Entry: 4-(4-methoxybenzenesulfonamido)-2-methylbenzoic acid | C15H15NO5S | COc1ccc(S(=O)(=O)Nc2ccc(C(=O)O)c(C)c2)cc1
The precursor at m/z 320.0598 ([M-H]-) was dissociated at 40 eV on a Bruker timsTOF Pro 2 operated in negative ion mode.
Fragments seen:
30-100%:
197.085,261.047 [C13H11NO3S-]
5-30%:
106.043 [C7H6O-],108.023,157.066,170.074,196.077,276.070 [C14H14NO3S-]
